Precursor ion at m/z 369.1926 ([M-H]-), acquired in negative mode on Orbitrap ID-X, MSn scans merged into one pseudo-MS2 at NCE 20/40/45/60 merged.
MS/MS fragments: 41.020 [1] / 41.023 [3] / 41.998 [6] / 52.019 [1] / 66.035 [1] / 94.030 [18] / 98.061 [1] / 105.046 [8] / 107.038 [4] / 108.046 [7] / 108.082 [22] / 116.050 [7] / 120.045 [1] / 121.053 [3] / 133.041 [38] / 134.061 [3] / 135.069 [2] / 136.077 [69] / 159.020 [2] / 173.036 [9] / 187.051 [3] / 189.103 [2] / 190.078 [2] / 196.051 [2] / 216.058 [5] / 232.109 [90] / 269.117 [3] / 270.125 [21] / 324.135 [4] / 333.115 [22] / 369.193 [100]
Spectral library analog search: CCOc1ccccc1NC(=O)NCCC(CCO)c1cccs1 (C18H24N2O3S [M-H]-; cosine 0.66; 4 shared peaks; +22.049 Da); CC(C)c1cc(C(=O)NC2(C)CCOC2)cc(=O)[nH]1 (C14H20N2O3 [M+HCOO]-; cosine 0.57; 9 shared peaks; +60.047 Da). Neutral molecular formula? C20H26N4O3. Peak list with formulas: 270.125 C15H16N3O2-, 232.109 C12H14N3O2-, 136.077 C8H10NO-, 133.041 C7H5N2O-, 108.082 C7H10N-. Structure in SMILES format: CC(C)c1cc(C(=O)Nc2ccc(NC(=O)CCN(C)C)cc2)cc(=O)[nH]1.
